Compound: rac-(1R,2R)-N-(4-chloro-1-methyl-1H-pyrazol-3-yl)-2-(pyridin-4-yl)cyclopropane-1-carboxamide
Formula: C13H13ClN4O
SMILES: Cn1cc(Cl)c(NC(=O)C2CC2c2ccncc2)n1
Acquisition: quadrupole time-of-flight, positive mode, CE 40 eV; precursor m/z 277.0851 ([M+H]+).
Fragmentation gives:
{91.0549   23 "C7H7+"; 97.0642   10; 106.0658   41 "C7H8N+"; 117.0222   8 "C4H6ClN2+"; 117.0580   24 "C8H7N+"; 118.0657   69 "C8H8N+"; 120.0813   4 "C8H10N+"; 127.0063   21; 132.0330   16 "C4H7ClN3+"; 146.0607   100 "C9H8NO+"; 157.0044   6 "C5H4ClN3O+"; 158.0122   7 "C5H5ClN3O+"}
